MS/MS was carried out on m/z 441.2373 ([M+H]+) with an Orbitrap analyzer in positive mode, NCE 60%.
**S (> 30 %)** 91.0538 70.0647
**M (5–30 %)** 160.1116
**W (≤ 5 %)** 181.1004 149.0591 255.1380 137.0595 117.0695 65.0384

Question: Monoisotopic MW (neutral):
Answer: 440.2311
Question: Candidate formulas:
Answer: C25H32N2O5 (-2.5 ppm), C21H28F4N6 (-2.6 ppm), C20H36Cl2F2N4 (+3.4 ppm), C18H38ClN4O4P (-4.3 ppm); 56 CHNOPSFCl formulas within 5 ppm
Question: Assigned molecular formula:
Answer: C25H32N2O5
Question: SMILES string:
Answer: CCOc1ccc(CCNC(=O)C2CCCN2C(=O)OCc2ccccc2)cc1OCC
Question: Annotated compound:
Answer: BENZYL 2-{[2-(3,4-DIETHOXYPHENYL)ETHYL]CARBAMOYL}PYRROLIDINE-1-CARBOXYLATE
